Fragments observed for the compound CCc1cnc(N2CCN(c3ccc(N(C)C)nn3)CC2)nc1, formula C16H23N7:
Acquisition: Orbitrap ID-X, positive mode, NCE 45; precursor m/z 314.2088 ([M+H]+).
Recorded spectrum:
mz 165.113 abund 100.0 C8H13N4+
mz 150.102 abund 62.0 C8H12N3+
mz 122.071 abund 28.2 C6H8N3+
mz 314.208 abund 18.3 C16H24N7+
mz 176.118 abund 10.3 C10H14N3+
mz 191.129 abund 7.2 C10H15N4+
mz 124.087 abund 4.5 C6H10N3+
mz 189.113 abund 2.3 C10H13N4+
